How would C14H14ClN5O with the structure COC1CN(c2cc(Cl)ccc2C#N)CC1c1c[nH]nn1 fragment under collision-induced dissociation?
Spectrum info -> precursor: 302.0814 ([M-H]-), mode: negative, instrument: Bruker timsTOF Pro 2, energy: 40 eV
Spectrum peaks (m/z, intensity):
intense (> 30 %): 123.043; 151.007 [C7H4ClN2-]; 179.061 [C12H7N2-]; 201.023 [C11H6ClN2-]; 215.038 [C12H8ClN2-]. moderate (5–30 %): 106.041 [C5H4N3-]; 138.067 [C6H8N3O-]; 188.028 [C11H7ClN-].
